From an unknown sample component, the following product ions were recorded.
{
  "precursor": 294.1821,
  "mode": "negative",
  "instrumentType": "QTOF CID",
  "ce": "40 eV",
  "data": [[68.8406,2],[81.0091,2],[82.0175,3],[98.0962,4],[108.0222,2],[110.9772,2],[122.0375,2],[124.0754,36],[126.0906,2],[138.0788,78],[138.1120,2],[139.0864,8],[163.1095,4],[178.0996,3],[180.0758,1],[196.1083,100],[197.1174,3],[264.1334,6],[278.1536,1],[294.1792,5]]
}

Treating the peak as [M-H]- leaves a neutral of 294.1821 + 1.0073 = 295.1894 Da.
Searched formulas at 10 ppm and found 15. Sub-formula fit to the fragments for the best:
C15H25N3O3 -0.7 ppm, 93%
C8H25N9OS -3.1 ppm, 93%
C8H22FN9O2 +4.5 ppm, 90%
Result: C15H25N3O3 (-0.7 ppm, RDBE 5). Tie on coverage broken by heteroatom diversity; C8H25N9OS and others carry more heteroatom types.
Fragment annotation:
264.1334 C13H18N3O3-, loss of C2H6
196.1083 C9H14N3O2-, loss of C6H10O
139.0864 C7H11N2O-, loss of C8H13NO2
138.0788 C7H10N2O-, loss of C8H14NO2
124.0754 C7H10NO-, loss of C8H14N2O2
98.0962 C6H12N-, loss of C9H12N2O3
82.0175 C3H2N2O-, loss of C12H22NO2
Substructures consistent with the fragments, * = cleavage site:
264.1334 *C1(C)CN(C(=O)Nc2cc(C(C)(C)C)on2)CCO1
139.0864 *Nc1cc(C(C)(C)C)on1
138.0788 *Nc1cc(C(C)(C)C)on1
124.0754 *c1cc(C(C)(C)C)on1
Assigned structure CCC1(C)CN(C(=O)Nc2cc(C(C)(C)C)on2)CCO1; molecular formula C15H25N3O3.
